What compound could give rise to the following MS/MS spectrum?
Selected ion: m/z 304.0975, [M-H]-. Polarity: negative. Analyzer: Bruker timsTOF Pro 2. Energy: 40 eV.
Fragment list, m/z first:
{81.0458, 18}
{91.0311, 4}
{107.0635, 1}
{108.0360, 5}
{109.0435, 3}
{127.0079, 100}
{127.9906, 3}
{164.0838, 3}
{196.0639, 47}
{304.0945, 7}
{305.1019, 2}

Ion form [M-H]-; neutral M computed as 304.0975 + 1.0073 = 305.1048.
49 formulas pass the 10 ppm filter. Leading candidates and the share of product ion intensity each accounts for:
C9H13F2N7O3 -0.1 ppm, 99%
C11H19N3O5S +0.8 ppm, 99%
C14H16ClN5O +1.4 ppm, 99%
C13H16N5O2P +2.0 ppm, 99%
C14H16ClN5O and C9H13F2N7O3 tie on the fragments. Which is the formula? C14H16ClN5O (+1.4 ppm, RDBE 9).
Explaining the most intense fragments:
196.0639 C9H11ClN3-, loss of C5H4N2O
164.0838 C8H10N3O-, loss of C6H5ClN2
127.0079 C5H4ClN2-, loss of C9H11N3O
91.0311 C5H3N2-, loss of C9H12ClN3O
81.0458 C4H5N2-, loss of C10H10ClN3O
Substructure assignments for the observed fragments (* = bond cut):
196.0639 *N1CCN(c2ccncc2Cl)CC1
127.0079 *N(*)c1ccncc1Cl
81.0458 *c1cn[nH]c1C
Everything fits C1CN(C(=O)c2cn[nH]c2C)CCN1c1ccncc1Cl, a C14H16ClN5O molecule.
